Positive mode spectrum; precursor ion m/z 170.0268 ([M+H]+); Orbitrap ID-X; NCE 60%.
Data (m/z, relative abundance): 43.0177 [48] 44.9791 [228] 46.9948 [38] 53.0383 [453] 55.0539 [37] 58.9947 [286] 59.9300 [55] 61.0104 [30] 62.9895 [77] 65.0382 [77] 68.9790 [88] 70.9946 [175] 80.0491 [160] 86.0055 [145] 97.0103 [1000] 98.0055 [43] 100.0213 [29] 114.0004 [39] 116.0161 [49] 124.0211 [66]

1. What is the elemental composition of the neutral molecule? C7H7NO2S
2. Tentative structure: O=C(O)c1scnc1C1CC1
